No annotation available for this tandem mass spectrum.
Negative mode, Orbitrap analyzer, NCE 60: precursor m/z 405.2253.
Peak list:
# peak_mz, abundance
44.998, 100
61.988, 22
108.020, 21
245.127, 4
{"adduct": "[M+HCOO]-", "formula": "C18H28N6O2", "smiles": "Cn1cc(C(=O)Nc2cnn(CCN3CCOCC3)c2)c(C(C)(C)C)n1"}
